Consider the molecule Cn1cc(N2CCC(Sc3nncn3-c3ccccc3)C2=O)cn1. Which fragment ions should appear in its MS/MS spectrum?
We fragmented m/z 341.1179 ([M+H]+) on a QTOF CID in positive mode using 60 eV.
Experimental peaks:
tall [above 30% of base peak]	110.0720 [C5H8N3+], 119.0608 [C7H7N2+], 146.0720 [C8H8N3+]
medium [5-30%]	77.0395 [C6H5+], 83.0613 [C4H7N2+], 91.0549, 92.0500, 93.0578, 95.0608 [C5H7N2+], 104.0502, 108.0563 [C5H6N3+], 109.0110, 136.0516 [C6H6N3O+], 164.0824 [C8H10N3O+], 178.0439 [C8H8N3S+], 196.0544 [C8H10N3OS+]
short [below 5%]	69.0458 [C3H5N2+], 81.0458 [C4H5N2+], 107.0488, 136.0875 [C7H10N3+]
